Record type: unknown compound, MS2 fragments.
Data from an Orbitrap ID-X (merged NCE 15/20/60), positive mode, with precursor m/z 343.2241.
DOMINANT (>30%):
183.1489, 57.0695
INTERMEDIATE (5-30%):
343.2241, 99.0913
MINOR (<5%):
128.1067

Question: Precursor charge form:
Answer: [M+H]+
Question: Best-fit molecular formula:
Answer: C18H26N6O
Question: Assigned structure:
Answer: Cc1ccc(-n2nnnc2CN2CCN(C(=O)C(C)(C)C)CC2)cc1
